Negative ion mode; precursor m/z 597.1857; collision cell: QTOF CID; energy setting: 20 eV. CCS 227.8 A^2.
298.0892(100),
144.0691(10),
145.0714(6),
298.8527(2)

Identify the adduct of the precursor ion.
[2M-H]-
Empirical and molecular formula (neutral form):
C14H15F2NO4
Annotate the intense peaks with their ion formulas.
298.0892 C14H14F2NO4-
Calculate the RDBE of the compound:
7
What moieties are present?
carboxylic acid; amide; benzene ring; morpholine; aryl fluoride
Inferred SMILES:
O=C(O)CC1COCCN1C(=O)Cc1cccc(F)c1F
